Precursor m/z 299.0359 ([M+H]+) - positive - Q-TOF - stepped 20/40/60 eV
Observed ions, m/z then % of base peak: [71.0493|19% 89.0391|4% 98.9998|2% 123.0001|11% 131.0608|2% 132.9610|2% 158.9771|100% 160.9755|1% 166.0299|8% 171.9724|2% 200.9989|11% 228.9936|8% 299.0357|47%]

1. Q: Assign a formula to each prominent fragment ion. 228.9936 C9H7Cl2N2O+; 200.9989 C8H7Cl2N2+; 158.9771 C7H5Cl2+; 123.0001 C7H4Cl+; 71.0493 C4H7O+
2. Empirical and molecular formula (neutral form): C13H12Cl2N2O2
3. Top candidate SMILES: C1(c2nc(Cc3c(Cl)cccc3Cl)no2)CCCO1
